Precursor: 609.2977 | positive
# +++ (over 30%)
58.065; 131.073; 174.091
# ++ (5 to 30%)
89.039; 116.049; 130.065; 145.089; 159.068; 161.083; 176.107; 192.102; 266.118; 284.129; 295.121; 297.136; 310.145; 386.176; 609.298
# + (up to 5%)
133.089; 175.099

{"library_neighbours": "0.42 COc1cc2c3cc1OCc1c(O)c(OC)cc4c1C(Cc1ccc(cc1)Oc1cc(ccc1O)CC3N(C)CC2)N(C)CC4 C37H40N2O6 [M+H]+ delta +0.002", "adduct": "[M]+", "formula": "C37H41N2O6+", "fragments": "58.065 C3H8N+", "groups": "phenol, methoxy, tertiary amine, quaternary ammonium, benzene ring", "smiles": "COc1cc2c3cc1Oc1cc(ccc1O)CC1c4c(cc(OC)c(O)c4Oc4ccc(cc4)CC3N(C)CC2)CC[N+]1(C)C", "name": "tubocurarine chloride", "instrument": "Orbitrap ID-X, MSn scans merged into one pseudo-MS2", "collision_energy": "NCE 20/40/45/60 merged"}
